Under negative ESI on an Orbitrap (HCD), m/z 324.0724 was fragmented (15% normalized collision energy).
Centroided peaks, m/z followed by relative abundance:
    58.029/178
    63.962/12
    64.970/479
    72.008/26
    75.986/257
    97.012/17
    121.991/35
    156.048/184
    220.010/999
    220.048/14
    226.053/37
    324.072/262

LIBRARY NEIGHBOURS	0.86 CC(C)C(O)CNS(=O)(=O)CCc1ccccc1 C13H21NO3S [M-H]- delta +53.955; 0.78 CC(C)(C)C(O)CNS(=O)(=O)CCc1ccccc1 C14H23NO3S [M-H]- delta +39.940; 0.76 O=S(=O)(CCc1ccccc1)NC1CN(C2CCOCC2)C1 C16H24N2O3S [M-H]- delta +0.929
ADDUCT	[M-H]-
FORMULA	C15H19NO3S2
GROUPS	alcohol, sulfonamide, benzene ring, thiophene
SMILES	c1ccc(CCS(=O)(=O)NCC(O)c2sccc2C)cc1
